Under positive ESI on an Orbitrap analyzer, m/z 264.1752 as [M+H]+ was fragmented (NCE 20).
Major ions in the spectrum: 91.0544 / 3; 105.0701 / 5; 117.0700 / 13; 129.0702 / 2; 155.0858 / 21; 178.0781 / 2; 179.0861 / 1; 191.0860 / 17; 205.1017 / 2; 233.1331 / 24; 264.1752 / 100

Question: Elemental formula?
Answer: C19H21N
Question: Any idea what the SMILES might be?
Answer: CNCCCC1c2ccccc2C=Cc2ccccc21
Question: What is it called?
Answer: protriptyline
